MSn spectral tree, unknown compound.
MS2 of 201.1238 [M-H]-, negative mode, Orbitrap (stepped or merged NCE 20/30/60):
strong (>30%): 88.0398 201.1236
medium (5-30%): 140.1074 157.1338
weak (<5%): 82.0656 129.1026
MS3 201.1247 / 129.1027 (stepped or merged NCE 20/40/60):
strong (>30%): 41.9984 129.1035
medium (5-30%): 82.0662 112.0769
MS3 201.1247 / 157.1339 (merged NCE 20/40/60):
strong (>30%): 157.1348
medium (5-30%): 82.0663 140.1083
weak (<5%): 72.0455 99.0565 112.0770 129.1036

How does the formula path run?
C9H17N2O3-, minus C3H4O2 gives C6H13N2O-
C9H17N2O3-, minus CO2 gives C8H17N2O-
{"formula": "C9H18N2O3", "class": "Organic acids and derivatives > Carboxylic acids and derivatives", "name": "L-Leucyl-L-alanine", "smiles": "CC(C)CC(N)C(=O)NC(C)C(=O)O"}
